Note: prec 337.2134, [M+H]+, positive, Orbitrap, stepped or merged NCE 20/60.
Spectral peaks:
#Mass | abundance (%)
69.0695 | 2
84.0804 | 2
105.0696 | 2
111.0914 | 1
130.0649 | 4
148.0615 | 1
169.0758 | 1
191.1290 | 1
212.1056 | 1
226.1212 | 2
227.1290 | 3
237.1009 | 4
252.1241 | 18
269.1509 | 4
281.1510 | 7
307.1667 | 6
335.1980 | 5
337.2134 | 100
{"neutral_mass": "336.2062", "neutral_losses": "C5H11N (piperidine) to 252.1241", "formula": "C19H24N6", "rdbe": "11", "smiles": "n1c(N2CCCCC2)nc(Nc2ccc(C)cc2C)c2cnn(C)c12", "name": "N-(2,4-dimethylphenyl)-1-methyl-6-(piperidin-1-yl)-1H-pyrazolo[3,4-d]pyrimidin-4-amine"}
